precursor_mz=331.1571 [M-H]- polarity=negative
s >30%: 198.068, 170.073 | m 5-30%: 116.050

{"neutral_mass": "332.1637", "candidate_formulas": "C20H20N4O (+2.0 ppm), C12H21F5N4O (+2.5 ppm), C10H21FN10S (-3.5 ppm), C10H26F2N6S2 (+4.6 ppm), C9H26ClFN8S (-9.0 ppm); 42 CHNOPSFCl formulas within 10 ppm", "formula": "C20H20N4O", "fragments": "198.068 C11H8N3O-, 170.073 C10H8N3-, 116.050 C8H6N-", "smiles": "CC1Cc2ccccc2N1C(=O)Cc1nnc(-c2ccccc2)n1C", "name": "1-(2-methyl-2,3-dihydro-1H-indol-1-yl)-2-(4-methyl-5-phenyl-4H-1,2,4-triazol-3-yl)ethan-1-one", "instrument": "Bruker timsTOF Pro 2", "collision_energy": "stepped 20/40/60 eV", "ccs": "188.8"}
